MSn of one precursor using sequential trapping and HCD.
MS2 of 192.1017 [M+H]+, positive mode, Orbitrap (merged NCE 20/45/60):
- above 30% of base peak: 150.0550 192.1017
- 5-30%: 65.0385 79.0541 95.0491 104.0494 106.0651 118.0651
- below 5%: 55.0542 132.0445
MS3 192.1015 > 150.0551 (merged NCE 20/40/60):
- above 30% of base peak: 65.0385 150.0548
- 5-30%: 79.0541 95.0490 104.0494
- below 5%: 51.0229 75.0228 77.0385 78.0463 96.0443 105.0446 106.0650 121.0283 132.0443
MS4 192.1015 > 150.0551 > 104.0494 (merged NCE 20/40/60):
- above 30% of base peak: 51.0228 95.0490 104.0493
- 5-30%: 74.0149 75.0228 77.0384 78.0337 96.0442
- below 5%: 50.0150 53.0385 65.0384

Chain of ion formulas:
C11H14NO2+ -(C3H6)-> C8H8NO2+ -(CH2O2)-> C7H6N+
FORMULA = C11H13NO2
SMILES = O=C(O)c1cccc(N2CCCC2)c1
